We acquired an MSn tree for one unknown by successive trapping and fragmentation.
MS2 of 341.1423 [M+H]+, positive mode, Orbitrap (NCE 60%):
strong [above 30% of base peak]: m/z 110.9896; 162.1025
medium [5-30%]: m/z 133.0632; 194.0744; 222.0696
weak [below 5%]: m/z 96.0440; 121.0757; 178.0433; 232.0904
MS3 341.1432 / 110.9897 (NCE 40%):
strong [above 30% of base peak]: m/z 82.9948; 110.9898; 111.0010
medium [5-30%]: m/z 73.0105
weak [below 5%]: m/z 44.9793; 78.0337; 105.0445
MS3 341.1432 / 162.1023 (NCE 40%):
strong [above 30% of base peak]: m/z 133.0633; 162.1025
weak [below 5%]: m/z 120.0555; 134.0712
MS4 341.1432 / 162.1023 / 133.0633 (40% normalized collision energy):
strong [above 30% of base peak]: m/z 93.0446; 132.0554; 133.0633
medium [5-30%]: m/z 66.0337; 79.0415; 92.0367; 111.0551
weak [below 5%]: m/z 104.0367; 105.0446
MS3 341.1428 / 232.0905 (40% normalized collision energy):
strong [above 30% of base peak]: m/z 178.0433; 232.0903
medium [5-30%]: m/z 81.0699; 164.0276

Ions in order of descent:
C18H21N4OS+, minus C13H18N4 gives C5H3OS+
C18H21N4OS+, minus C9H9NOS gives C9H12N3+, minus C2H5 gives C7H7N3+
FORMULA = C18H20N4OS
SMILES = CCCc1nc2cccnc2n1C1CCN(C(=O)c2ccsc2)C1
NAME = 3-{2-PROPYL-3H-IMIDAZO[4,5-B]PYRIDIN-3-YL}-1-(THIOPHENE-3-CARBONYL)PYRROLIDINE
